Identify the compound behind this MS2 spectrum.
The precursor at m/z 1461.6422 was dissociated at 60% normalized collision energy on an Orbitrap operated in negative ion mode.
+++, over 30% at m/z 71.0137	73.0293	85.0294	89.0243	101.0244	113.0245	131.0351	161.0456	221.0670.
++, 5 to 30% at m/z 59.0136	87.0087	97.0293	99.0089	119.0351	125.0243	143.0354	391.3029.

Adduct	[M+HCOO]-
Formula	C64H104O34
Class	Lipids and lipid-like molecules / Prenol lipids
Smiles	CC1OC(OC2C(OC(=O)C34CCC(C)(C)CC3C3=CCC5C6(C)CC(O)C(OC7OC(COC8OC(COC9OC(CO)C(O)C(O)C9O)C(O)C(O)C8O)C(O)C(O)C7O)C(CO)(CO)C6CCC5(C)C3(C)CC4O)OCC(O)C2O)C(O)C(O)C1OC1OCC(O)C(O)C1O
Name	Deapi-platycoside E
